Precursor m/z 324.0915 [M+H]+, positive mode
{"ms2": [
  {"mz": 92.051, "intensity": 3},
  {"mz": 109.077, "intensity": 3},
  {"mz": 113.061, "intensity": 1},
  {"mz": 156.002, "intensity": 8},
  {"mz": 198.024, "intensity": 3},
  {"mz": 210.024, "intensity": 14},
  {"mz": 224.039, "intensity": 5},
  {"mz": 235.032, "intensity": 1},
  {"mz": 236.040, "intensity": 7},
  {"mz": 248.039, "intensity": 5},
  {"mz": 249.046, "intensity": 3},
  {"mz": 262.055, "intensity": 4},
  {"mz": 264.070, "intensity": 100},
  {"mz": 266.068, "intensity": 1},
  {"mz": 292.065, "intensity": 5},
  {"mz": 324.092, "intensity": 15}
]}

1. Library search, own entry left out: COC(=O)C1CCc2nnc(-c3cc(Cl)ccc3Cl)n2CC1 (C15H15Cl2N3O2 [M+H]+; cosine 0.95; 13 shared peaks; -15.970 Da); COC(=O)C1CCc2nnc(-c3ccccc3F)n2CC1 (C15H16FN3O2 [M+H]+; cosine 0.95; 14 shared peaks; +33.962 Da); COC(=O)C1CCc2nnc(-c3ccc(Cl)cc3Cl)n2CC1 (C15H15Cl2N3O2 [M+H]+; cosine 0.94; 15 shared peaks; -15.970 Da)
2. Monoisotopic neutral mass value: 323.0837
3. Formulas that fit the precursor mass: C16H13N5OS (+0.4 ppm), C15H15ClFN3O2 (+1.7 ppm), C11H13F4N5S (+4.5 ppm), C7H20Cl2FN7S (-6.1 ppm), C9H15F5N3O2P (+6.2 ppm); 64 CHNOPSFCl formulas within 10 ppm
4. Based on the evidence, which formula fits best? C15H15ClFN3O2
5. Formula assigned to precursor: C15H16ClFN3O2+
6. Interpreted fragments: 292.065 C14H12ClFN3O+, 264.070 C13H12ClFN3+, 248.039 C12H8ClFN3+, 236.040 C11H8ClFN3+, 210.024 C9H6ClFN3+
7. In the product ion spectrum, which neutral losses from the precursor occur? CH4O (methanol) to 292.065
8. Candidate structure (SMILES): COC(=O)C1CCc2nnc(-c3ccc(Cl)cc3F)n2CC1
9. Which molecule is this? methyl 3-(4-chloro-2-fluorophenyl)-5H,6H,7H,8H,9H-[1,2,4]triazolo[4,3-a]azepine-7-carboxylate
10. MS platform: Bruker timsTOF Pro 2
11. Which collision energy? 40 eV
12. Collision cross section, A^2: 171.6
